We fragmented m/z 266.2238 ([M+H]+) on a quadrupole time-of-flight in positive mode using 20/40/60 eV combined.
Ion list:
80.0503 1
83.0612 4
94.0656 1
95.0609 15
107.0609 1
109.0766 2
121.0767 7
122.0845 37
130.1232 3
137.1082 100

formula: C15H27N3O
smiles: CC(C)(C)c1n[nH]cc1CNC1CCC(CO)CC1
name: [(1r,4r)-4-{[(3-tert-butyl-1H-pyrazol-4-yl)methyl]amino}cyclohexyl]methanol
